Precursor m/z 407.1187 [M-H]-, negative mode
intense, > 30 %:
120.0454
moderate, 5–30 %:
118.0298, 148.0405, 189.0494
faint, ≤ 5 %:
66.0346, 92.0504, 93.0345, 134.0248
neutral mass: 408.1256
candidate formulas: C16H23F2N2O6P (-0.5 ppm), C21H20N4O3S (+0.9 ppm), C12H25N8O2PS2 (-4.8 ppm); 97 CHNOPSFCl formulas within 5 ppm
formula: C21H20N4O3S
precursor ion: C21H19N4O3S-
fragments: 189.0494 C10H9N2S-; 148.0405 C8H6NO2-; 120.0454 C7H6NO-; 118.0298 C7H4NO-; 92.0504 C6H6N-
smiles: c1cccc2oc(=O)n(CC(=O)NCCn3nc(-c4cccs4)cc3C3CC3)c12
instrument: Orbitrap ID-X
collision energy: 60% (normalized)
